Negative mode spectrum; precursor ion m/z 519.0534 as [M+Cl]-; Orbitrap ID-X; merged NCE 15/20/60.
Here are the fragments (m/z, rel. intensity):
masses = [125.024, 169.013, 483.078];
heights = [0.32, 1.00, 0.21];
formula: C20H20O14
name: Hamamelitannin
smiles: O=C(OCC1OC(O)C(O)(COC(=O)c2cc(O)c(O)c(O)c2)C1O)c1cc(O)c(O)c(O)c1
